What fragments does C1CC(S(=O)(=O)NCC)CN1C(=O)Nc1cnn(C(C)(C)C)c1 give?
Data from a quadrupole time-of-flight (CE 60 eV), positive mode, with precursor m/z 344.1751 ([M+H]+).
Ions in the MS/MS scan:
weak [0-5%] | 243.0559 [C8H11N4O3S+], 170.0975, 134.0278 [C4H8NO2S+], 96.0460 [C5H6NO+], 79.9807 [H2NO2S+], 78.0346 [C5H4N+]
medium [5-30%] | 98.0970, 86.0609 [C4H8NO+], 82.0409 [C3H4N3+], 68.0502 [C4H6N+]
strong [30-100%] | 110.0355 [C4H4N3O+], 70.0662 [C4H8N+]
